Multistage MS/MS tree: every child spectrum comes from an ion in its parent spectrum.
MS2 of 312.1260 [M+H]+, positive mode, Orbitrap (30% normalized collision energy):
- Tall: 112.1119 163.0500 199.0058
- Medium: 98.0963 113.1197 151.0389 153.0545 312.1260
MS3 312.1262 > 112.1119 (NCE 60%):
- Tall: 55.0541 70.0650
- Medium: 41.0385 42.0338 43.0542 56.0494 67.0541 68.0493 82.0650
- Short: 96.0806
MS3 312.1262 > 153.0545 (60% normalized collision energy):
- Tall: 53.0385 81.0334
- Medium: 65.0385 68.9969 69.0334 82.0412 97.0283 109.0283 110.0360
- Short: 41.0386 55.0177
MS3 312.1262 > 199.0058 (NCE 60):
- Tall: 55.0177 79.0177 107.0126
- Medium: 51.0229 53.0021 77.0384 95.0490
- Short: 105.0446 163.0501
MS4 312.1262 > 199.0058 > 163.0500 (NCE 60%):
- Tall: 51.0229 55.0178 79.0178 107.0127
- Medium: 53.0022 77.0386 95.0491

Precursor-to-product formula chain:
C15H22NO4S+ -(C8H8O4S)-> C7H14N+
C15H22NO4S+ -(C7H15N)-> C8H7O4S+
1. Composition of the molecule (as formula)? C15H21NO4S
2. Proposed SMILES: CC1CC(C)CN(S(=O)(=O)c2ccc3c(c2)OCCO3)C1
3. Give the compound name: 1-(2,3-dihydro-1,4-benzodioxin-6-ylsulfonyl)-3,5-dimethylpiperidine
